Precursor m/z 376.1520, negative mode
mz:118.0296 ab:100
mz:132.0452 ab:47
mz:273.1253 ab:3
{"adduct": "[M+HCOO]-", "candidate_formulas": "C17H21N3O4 (+1.8 ppm), C18H22FN3S (+5.9 ppm), C8H20F3N9S (+7.1 ppm); 44 CHNOPSFCl formulas within 10 ppm", "formula": "C17H21N3O4", "smiles": "CNC(=O)C1(COC)CCCN1C(=O)COc1ccccc1C#N", "instrument": "Bruker timsTOF Pro 2", "collision_energy": "20 eV", "ccs": "186.3"}
